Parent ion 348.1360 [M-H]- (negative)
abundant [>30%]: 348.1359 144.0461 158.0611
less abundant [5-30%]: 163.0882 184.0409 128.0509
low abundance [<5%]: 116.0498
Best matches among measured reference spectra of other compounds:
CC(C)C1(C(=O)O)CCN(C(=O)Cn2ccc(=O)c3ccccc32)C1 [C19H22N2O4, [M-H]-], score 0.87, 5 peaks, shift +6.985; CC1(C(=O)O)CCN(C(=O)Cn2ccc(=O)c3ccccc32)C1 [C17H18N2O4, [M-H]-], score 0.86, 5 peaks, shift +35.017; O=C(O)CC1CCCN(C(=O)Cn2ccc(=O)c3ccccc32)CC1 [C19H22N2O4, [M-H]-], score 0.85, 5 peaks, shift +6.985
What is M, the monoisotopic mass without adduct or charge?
349.1426
Possible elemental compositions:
C17H20FN3O4 (-1.5 ppm), C20H19N3O3 (+1.8 ppm), C17H23ClF3NO (+3.6 ppm), C18H18F3N3O (+8.8 ppm), C10H23N9OS2 (-9.8 ppm); 65 CHNOPSFCl formulas within 10 ppm
Write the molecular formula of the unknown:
C20H19N3O3
Which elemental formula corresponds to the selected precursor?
C20H18N3O3-
What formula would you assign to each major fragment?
163.0882 C9H11N2O-; 158.0611 C10H8NO-; 144.0461 C9H6NO-
Can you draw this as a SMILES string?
c1(C(=O)N(C)C)cccc(NC(=O)Cn2c(=O)ccc3ccccc32)c1
Instrument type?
Bruker timsTOF Pro 2
Collision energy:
stepped 20/40/60 eV
Collision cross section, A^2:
188.1
